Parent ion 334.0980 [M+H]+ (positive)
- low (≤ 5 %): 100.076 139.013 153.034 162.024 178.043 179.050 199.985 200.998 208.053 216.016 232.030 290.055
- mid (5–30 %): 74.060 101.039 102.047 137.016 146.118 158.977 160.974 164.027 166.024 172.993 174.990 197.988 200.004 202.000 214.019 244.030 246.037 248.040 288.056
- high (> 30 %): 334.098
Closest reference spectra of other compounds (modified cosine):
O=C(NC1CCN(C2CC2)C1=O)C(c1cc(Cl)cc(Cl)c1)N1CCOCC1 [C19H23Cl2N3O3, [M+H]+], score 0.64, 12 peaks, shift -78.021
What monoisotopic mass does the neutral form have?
333.0898
Formulas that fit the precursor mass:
C10H18ClF2N3O5 (+1.3 ppm), C10H14F2N7O2P (-2.2 ppm), C15H21Cl2NO3 (+2.6 ppm), C8H17F2N5O5S (-3.4 ppm); 72 CHNOPSFCl formulas within 10 ppm
Which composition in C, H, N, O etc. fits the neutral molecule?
C15H21Cl2NO3
Top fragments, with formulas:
244.030 C11H12Cl2NO+; 172.993 C8H7Cl2+; 164.027 C9H7ClN+
Which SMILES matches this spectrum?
CCOCC(O)CN1CCOC(c2ccc(Cl)c(Cl)c2)C1
Which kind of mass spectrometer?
Bruker timsTOF Pro 2
Energy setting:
20/40/60 eV combined
CCS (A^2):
179.3
